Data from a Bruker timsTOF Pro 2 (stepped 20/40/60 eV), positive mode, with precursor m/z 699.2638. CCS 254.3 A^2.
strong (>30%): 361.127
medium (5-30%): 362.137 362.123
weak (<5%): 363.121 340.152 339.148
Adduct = [2M+Na]+
Formula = C18H18N4O3
Precursor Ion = C36H36N8NaO6+
